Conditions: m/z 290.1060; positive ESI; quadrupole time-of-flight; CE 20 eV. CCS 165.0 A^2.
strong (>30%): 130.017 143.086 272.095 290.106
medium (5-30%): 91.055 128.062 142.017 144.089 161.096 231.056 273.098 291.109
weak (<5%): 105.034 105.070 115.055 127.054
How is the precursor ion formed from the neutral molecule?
[M+H]+
What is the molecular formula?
C15H16ClN3O
Interpreted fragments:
272.095 C15H15ClN3+; 161.096 C11H13O+; 143.086 C11H11+; 142.017 C5H5ClN3+; 130.017 C4H5ClN3+; 128.062 C10H8+; 105.070 C8H9+; 91.055 C7H7+
Notes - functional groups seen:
alcohol; benzene ring; pyrimidine; aryl chloride
Which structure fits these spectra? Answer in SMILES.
OC1CC(CNc2ncc(Cl)cn2)(c2ccccc2)C1
